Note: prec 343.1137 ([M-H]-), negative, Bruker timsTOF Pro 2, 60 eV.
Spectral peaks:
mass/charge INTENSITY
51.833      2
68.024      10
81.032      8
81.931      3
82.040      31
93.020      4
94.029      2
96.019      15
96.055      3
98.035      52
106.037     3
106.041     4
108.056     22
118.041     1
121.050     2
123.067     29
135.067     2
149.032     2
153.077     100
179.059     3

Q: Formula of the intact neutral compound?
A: C13H15F3N6O2
Q: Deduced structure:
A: n1c(C(F)(F)F)c(C)cn1CC(=O)NC1CCOC1c1ncn[nH]1
